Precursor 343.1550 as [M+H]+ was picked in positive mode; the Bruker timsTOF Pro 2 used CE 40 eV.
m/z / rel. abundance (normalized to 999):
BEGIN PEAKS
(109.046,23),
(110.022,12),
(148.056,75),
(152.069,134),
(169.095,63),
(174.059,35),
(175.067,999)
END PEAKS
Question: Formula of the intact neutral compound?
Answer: C16H18F4N4
Question: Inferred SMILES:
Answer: Fc1ccc(C(NC2CCN(CC(F)(F)F)C2)c2ncc[nH]2)cc1
Question: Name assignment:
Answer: N-[(4-fluorophenyl)(1H-imidazol-2-yl)methyl]-1-(2,2,2-trifluoroethyl)pyrrolidin-3-amine
